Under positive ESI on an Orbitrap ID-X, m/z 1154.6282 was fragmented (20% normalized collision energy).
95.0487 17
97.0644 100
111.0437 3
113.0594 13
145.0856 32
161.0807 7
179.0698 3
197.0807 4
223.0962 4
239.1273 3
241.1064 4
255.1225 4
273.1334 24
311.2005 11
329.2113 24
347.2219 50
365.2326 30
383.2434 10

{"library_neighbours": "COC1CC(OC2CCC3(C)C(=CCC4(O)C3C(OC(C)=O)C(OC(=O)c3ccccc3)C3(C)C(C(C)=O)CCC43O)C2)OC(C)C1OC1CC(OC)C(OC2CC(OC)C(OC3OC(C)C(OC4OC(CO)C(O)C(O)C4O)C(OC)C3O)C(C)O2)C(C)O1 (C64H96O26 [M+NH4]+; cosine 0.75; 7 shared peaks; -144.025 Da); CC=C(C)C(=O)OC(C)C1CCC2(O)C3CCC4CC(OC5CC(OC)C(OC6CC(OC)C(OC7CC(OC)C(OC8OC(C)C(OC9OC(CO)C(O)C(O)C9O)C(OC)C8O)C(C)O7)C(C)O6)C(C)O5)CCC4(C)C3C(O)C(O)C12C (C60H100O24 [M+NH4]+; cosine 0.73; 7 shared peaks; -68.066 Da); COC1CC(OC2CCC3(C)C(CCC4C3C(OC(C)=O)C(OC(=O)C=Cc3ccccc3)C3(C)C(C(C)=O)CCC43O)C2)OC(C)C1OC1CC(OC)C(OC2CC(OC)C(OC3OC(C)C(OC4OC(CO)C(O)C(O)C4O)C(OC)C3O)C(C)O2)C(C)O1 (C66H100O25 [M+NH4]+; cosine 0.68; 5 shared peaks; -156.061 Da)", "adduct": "[M+NH4]+", "formula": "C55H92O24", "fragments": "383.2434 C21H35O6+, 365.2326 C21H33O5+, 347.2219 C21H31O4+, 329.2113 C21H29O3+, 223.0962 C12H15O4+", "class": "Steroids and steroid derivatives / Steroidal glycosides", "smiles": "COC1CC(OC2CCC3(C)C(=CCC4(O)C3C(O)C(O)C3(C)C(C(C)O)CCC43O)C2)OC(C)C1OC1CC(OC)C(OC2CC(OC)C(OC3OC(C)C(OC4OC(CO)C(O)C(O)C4O)C(OC)C3O)C(C)O2)C(C)O1", "reported_from": "Hoya carnosa"}
